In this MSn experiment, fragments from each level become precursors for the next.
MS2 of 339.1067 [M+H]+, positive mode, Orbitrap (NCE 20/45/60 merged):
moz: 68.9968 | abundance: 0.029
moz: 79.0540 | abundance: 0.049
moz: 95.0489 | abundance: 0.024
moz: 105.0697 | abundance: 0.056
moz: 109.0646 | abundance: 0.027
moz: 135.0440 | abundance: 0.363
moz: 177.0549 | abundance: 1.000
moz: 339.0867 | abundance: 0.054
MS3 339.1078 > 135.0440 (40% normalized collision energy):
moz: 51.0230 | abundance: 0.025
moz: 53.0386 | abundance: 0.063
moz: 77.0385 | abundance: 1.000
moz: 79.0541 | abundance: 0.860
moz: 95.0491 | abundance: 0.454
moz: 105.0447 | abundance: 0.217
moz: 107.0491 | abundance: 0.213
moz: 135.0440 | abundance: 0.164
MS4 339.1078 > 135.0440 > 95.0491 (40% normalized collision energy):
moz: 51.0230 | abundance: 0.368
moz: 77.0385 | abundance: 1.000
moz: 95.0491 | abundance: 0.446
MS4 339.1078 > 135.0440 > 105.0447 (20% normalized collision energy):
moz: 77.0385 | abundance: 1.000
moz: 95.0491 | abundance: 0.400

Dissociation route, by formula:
C16H19O8+ -(C8H12O6)-> C8H7O2+ -(C2O)-> C6H7O+
Formula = C16H18O8
Np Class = Shikimates and Phenylpropanoids / Coumarins
Smiles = Cc1cccc2oc(=O)cc(OC3OC(CO)C(O)C(O)C3O)c12
Name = Gerberinside
Main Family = Asteraceae
